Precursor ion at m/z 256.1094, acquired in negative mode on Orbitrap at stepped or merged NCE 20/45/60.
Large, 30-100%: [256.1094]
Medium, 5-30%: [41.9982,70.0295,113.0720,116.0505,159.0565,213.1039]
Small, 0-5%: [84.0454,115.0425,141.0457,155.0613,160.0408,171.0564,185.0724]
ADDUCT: [M-H]-
CANDIDATE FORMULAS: C14H15N3O2 (+1.0 ppm), C7H15N9S (-1.7 ppm), C8H21Cl2N5 (-2.8 ppm), C11H19ClF3N (+3.4 ppm); 8 CHNOPSFCl formulas within 5 ppm
FORMULA: C14H15N3O2
SMILES: NC(=O)C1CCN(C(=O)c2ccc3[nH]ccc3c2)C1
